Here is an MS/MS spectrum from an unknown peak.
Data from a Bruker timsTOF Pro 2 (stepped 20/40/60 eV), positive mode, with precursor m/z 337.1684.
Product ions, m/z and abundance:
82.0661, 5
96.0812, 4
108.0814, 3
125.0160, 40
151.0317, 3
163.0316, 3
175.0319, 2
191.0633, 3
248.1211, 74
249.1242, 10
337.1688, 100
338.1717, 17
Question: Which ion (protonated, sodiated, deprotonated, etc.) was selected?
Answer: [M+H]+
Question: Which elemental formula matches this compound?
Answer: C18H25ClN2O2
Question: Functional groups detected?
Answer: amide, alcohol, tertiary amine, benzene ring, piperidine, pyrrolidine, aryl chloride
Question: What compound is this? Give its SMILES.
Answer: CC(O)C(=O)NC(c1ccc(Cl)cc1)C1CC2CCC(C1)N2C
Question: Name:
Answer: N-[(4-chlorophenyl)({8-methyl-8-azabicyclo[3.2.1]octan-3-yl})methyl]-2-hydroxypropanamide
